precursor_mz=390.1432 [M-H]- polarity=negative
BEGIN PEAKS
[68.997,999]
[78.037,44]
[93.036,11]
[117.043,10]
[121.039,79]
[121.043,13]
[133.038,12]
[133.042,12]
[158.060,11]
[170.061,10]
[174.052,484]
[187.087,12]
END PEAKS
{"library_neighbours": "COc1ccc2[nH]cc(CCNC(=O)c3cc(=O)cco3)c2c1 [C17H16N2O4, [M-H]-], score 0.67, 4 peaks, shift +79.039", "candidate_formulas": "C20H20F3N3O2 (-0.7 ppm), C16H29Cl2F2NO3 (+3.1 ppm), C19H26N3O2PS (+5.5 ppm); 109 CHNOPSFCl formulas within 10 ppm", "formula": "C20H20F3N3O2", "smiles": "O=C(Nc1ccc(CC(F)(F)F)cc1)C1CCN(C(=O)c2ccccn2)CC1", "instrument": "Bruker timsTOF Pro 2", "collision_energy": "60 eV", "ccs": "200.4"}
